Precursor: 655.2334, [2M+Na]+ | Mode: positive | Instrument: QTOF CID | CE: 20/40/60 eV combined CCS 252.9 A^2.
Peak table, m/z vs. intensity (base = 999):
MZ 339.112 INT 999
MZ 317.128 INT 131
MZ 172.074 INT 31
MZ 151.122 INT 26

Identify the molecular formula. C17H17FN2O3. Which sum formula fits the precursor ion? C34H34F2N4NaO6+. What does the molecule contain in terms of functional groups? carboxylic acid; amide; benzene ring; pyridine; piperidine; aryl fluoride. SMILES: Cc1nc2cc(F)ccc2cc1C(=O)N1CCCCC1C(=O)O.
